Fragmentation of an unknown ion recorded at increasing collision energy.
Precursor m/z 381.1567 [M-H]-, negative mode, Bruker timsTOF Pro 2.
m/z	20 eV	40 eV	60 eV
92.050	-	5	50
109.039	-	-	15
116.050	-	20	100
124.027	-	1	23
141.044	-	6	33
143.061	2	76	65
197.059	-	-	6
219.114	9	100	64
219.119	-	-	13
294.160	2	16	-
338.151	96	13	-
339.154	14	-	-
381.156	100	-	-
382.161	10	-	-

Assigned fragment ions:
338.151 C19H20N3O3-; 294.160 C18H20N3O-; 143.061 C9H7N2-; 141.044 C9H5N2-; 92.050 C6H6N-
Molecular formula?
C20H22N4O4
Name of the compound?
1-(5-carbamoyl-1-phenyl-1H-pyrazole-3-carbonyl)-octahydro-1H-indole-2-carboxylic acid
Connectivity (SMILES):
c1cccc(-n2nc(C(=O)N3C(C(=O)O)CC4CCCCC43)cc2C(N)=O)c1
